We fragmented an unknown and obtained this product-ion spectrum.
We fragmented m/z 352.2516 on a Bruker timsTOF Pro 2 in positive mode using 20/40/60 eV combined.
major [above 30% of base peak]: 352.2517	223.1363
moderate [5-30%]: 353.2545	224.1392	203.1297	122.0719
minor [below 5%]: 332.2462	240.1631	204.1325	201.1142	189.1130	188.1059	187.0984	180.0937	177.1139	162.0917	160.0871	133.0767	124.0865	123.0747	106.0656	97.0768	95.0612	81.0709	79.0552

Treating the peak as [M+H]+ leaves a neutral of 352.2516 - 1.0073 = 351.2443 Da.
Of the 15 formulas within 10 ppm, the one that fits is C18H30FN5O (+2.5 ppm, RDBE 6).
Subformula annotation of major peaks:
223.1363 C11H16FN4+, loss of C7H15NO
177.1139 C9H13N4+, loss of C9H18FNO
81.0709 C6H9+, loss of C12H22FN5O
Give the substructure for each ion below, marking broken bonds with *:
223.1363 *CC1CC(F)CN1c1ccnc(N(C)C)n1
81.0709 *C1CCC(*)CC1
Identified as COC1CCC(NCC2CC(F)CN2c2ccnc(N(C)C)n2)CC1 (molecular formula C18H30FN5O).
